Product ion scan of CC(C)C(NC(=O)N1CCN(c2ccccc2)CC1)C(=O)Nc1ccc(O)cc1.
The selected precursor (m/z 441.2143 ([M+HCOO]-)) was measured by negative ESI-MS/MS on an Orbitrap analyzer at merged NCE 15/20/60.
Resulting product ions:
strong | 395.207, 233.091, 190.037
medium | 147.080, 134.024, 118.029, 108.045, 41.998
weak | 190.086, 44.998
